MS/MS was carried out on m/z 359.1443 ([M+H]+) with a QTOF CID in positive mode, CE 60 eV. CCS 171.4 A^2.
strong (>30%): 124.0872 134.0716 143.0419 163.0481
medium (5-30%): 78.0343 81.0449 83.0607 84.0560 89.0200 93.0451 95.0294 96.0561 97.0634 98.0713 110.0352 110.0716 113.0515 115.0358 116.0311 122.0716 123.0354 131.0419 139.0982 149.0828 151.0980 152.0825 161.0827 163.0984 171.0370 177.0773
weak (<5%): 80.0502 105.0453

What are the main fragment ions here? 163.0481 C6H6F3N2+, 143.0419 C6H5F2N2+, 124.0872 C6H10N3+
What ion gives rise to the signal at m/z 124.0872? C6H10N3+
Best-fit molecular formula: C14H17F3N6O2
Please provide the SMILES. Cc1n[nH]c(C2OCCC2NC(=O)Cn2cc(C)c(C(F)(F)F)n2)n1
